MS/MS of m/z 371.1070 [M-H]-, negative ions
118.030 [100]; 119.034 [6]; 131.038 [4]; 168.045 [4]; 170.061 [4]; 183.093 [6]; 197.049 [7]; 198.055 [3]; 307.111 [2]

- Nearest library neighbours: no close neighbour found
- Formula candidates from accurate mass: C11H16N8O7 (+0.2 ppm), C19H20N2O4S (-0.3 ppm), C20H21FN2S2 (+3.4 ppm), C15H26Cl2O6 (+9.8 ppm); 124 CHNOPSFCl formulas within 10 ppm
- Which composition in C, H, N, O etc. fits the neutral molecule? C19H20N2O4S
- Peak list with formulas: 197.049 C12H7NO2-, 170.061 C11H8NO-, 168.045 C11H6NO-, 131.038 C8H5NO-, 118.030 C7H4NO-
- Structural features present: amide, nitrile, benzene ring, furan
- Can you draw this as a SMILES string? CS(=O)C1(CNC(=O)c2ccc(COc3ccccc3C#N)o2)CCC1
- Instrument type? Bruker timsTOF Pro 2
- Energy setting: 40 eV
- CCS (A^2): 192.8
